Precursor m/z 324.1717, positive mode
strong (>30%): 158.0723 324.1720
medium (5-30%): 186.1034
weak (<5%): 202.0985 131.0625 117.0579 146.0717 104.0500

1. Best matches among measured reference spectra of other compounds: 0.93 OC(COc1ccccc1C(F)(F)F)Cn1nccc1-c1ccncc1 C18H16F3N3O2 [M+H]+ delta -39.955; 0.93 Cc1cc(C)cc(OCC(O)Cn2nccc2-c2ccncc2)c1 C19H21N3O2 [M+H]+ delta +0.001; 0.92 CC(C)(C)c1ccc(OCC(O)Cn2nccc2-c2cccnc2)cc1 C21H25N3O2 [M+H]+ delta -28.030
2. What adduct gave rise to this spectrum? [M+H]+
3. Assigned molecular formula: C19H21N3O2
4. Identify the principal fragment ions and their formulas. 186.1034 C11H12N3+; 158.0723 C9H8N3+
5. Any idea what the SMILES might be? Cc1ccc(C)c(OCC(O)Cn2nccc2-c2ccncc2)c1
6. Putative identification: 1-(2,5-dimethylphenoxy)-3-[5-(pyridin-4-yl)-1H-pyrazol-1-yl]propan-2-ol
7. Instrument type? Bruker timsTOF Pro 2
8. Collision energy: stepped 20/40/60 eV
